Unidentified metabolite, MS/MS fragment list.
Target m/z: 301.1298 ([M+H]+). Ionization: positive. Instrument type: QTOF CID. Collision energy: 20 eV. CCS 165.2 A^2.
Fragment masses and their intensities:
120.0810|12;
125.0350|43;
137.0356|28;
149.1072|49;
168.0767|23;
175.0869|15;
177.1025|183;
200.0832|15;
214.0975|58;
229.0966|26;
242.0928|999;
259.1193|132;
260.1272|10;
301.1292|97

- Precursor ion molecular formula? C15H17N4O3+
- Annotated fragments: 259.1193 C13H15N4O2+, 242.0928 C13H12N3O2+, 177.1025 C10H13N2O+, 149.1072 C9H13N2+, 125.0350 C5H5N2O2+
- Which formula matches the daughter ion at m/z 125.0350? C5H5N2O2+
- Neutral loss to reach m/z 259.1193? C2H2O
- So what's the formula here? C15H16N4O3
- Please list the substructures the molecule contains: amide, lactam, benzene ring, piperazine
- Inferred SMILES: c1(CC(=O)N2CCN(c3ccccc3)C(=O)C2)nnc(C)o1
